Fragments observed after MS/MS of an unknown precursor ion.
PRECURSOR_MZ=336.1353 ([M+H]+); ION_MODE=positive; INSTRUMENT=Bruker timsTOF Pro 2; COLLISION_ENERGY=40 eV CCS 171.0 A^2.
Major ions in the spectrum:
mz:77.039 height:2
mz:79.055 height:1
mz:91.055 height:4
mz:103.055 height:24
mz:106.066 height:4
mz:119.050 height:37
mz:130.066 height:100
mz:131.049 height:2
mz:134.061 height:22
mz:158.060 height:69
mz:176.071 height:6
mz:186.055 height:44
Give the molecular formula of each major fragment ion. 186.055 C11H8NO2+; 158.060 C10H8NO+; 134.061 C8H8NO+; 130.066 C9H8N+; 119.050 C8H7O+; 106.066 C7H8N+; 91.055 C7H7+. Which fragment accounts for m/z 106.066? C7H8N+. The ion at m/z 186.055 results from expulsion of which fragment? C8H10N2O. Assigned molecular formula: C19H17N3O3. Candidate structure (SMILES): N(C)(C(=O)c1ncoc1-c1ccc(C)cc1)c1ccc(C(N)=O)cc1.
